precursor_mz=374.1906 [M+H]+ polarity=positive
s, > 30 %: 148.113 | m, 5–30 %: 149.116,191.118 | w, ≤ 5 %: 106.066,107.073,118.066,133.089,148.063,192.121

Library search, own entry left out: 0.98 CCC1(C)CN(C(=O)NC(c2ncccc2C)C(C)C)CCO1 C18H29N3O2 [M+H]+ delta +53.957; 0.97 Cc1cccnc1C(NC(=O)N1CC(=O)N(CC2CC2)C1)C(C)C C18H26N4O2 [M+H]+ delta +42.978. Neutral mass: 373.1824. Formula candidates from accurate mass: C19H32ClNO2S (-2.4 ppm), C20H27N3O2S (+2.5 ppm), C19H29ClFNO3 (+3.5 ppm); 67 CHNOPSFCl formulas within 10 ppm. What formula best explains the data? C20H27N3O2S. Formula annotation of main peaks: 191.118 C11H15N2O+, 148.113 C10H14N+, 107.073 C7H9N+. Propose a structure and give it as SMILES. c1ccnc(C(NC(=O)N2CC(C)OC(c3ccsc3)C2)C(C)C)c1C. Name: 2-methyl-N-[2-methyl-1-(3-methylpyridin-2-yl)propyl]-6-(thiophen-3-yl)morpholine-4-carboxamide. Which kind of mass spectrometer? Bruker timsTOF Pro 2. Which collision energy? 40 eV. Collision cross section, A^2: 189.2.
